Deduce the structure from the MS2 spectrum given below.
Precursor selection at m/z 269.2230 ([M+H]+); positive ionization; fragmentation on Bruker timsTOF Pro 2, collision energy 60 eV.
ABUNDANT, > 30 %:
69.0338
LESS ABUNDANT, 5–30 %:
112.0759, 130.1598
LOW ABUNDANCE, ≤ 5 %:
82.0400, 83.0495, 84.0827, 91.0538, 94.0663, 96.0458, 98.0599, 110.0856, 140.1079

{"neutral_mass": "268.2151", "precursor_ion": "C15H29N2O2+", "fragments": "130.1598 C8H20N+, 112.0759 C6H10NO+, 94.0663 C6H8N+, 69.0338 C4H5O+", "formula": "C15H28N2O2", "rdbe": "3", "groups": "amide; lactam", "smiles": "CCCCN(CCCC)C(=O)C1CC(C)CC(=O)N1"}
